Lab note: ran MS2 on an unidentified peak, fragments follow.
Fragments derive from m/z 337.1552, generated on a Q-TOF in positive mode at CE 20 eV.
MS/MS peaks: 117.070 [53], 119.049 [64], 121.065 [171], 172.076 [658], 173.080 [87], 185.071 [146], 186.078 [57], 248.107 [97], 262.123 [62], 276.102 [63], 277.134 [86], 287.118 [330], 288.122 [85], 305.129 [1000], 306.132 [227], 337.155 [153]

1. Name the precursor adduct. [M+H]+
2. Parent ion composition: C20H21N2O3+
3. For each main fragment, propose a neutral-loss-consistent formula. 305.129 C19H17N2O2+; 287.118 C19H15N2O+; 172.076 C11H10NO+
4. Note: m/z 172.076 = C11H10NO+
5. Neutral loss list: CH4O (methanol) to 305.129
6. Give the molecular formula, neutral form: C20H20N2O3
7. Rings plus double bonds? 12
8. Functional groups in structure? amide, methoxy, benzene ring
9. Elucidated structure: O=C(NCc1ncc(-c2ccc(C)cc2)o1)C(OC)c1ccccc1
